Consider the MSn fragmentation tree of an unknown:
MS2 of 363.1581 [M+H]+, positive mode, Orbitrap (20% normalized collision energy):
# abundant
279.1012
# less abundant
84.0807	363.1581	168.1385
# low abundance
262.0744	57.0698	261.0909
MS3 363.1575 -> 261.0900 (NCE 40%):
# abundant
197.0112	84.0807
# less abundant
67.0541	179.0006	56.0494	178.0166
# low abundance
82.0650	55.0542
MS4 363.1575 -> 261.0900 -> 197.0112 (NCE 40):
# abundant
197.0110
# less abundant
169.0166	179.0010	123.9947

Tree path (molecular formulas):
C18H24ClN4O2+ -(C5H10O2)-> C13H14ClN4+
- What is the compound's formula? C18H23ClN4O2
- Canonical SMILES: CC(C)CC(=O)N1CCC(NC(=O)c2cc3cc(Cl)ccn3n2)CC1
